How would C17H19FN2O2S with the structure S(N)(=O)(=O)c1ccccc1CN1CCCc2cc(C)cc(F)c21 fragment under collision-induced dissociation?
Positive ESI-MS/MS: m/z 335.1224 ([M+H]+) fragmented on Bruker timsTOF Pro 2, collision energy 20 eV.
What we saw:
over 30%: 335.1227	165.0954	164.0877
5 to 30%: 318.0970
up to 5%: 254.1344	234.1283	226.1033
Collision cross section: 168.8
